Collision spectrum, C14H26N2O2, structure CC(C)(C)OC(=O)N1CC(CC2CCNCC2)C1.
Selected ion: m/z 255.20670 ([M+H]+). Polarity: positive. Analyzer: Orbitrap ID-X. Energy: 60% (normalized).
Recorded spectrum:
56.04922[29]
57.06962[46]
82.06483[38]
126.12752[51]
138.12759[54]
155.15422[100]
199.14439[30]
